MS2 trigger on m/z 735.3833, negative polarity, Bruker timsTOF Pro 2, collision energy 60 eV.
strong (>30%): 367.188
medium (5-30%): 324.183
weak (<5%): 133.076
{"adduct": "[2M-H]-", "neutral_mass": "368.1961", "formula": "C19H24N6O2", "precursor_ion": "C38H47N12O4-", "fragments": "367.188 C19H23N6O2-, 324.183 C18H22N5O-", "smiles": "NC(=O)c1cc(C2CCCN(C(=O)c3ccc(N4CCCC4)nc3)C2)n[nH]1"}
